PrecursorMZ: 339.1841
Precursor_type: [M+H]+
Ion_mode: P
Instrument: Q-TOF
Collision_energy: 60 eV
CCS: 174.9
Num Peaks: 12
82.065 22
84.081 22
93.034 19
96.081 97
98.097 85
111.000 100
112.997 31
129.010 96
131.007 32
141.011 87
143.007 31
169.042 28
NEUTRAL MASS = 338.1761
PRECURSOR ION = C18H28ClN2O2+
FRAGMENTS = 169.042 C9H10ClO+, 129.010 C6H6ClO+, 111.000 C6H4Cl+, 98.097 C6H12N+, 96.081 C6H10N+, 93.034 C6H5O+, 84.081 C5H10N+, 82.065 C5H8N+
FORMULA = C18H27ClN2O2
RDBE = 6
GROUPS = amide; tertiary amine; benzene ring; aryl chloride
SMILES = CN(C)C1CCCN(C(=O)C(C)(C)Oc2cccc(Cl)c2)CC1
